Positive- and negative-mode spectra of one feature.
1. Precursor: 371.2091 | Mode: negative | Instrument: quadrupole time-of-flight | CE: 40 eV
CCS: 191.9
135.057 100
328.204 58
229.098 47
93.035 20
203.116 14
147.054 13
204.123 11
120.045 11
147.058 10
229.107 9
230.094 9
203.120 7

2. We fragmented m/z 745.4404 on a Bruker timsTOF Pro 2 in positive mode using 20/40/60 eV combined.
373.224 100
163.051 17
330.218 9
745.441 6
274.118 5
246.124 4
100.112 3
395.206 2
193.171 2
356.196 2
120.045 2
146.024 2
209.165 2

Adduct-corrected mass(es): 372.2164 from 371.2091 as [M-H]-, 372.2166 from 745.4404 as [2M+H]+.
State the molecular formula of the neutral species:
C20H28N4O3
Which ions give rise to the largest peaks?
from the [M-H]- precursor, 328.204 C19H26N3O2-; 229.098 C13H13N2O2-; 135.057 C7H7N2O-; 120.045 C7H6NO-; 93.035 C6H5O-
What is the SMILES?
N1(C(=O)C2CCN(C(=O)c3cccc(NC(N)=O)c3)CC2)CCCC(C)C1
